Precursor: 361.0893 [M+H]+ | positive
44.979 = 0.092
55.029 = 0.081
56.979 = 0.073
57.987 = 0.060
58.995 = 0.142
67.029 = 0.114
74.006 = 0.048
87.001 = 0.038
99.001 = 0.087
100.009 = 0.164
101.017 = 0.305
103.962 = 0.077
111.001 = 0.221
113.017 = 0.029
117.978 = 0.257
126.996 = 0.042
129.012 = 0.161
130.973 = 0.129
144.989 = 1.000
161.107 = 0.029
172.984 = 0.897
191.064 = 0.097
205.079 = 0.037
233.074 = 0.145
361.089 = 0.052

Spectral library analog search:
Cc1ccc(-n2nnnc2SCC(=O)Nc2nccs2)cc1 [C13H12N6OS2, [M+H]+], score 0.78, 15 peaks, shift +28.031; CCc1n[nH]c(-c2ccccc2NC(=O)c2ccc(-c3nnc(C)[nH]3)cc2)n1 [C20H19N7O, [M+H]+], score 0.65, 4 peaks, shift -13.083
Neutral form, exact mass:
360.0827
Molecular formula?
C15H16N6OS2
Single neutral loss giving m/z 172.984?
C10H12N4
Assigned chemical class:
Tetrazoles
Groups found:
amide; thioether; benzene ring; thiazole
Suggested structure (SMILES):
c1c(C)cc(C)c(-n2nnnc2SCC(=O)Nc2nccs2)c1C
MS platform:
Orbitrap ID-X, MSn scans merged into one pseudo-MS2
Collision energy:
NCE 15/20/30/40/60 merged
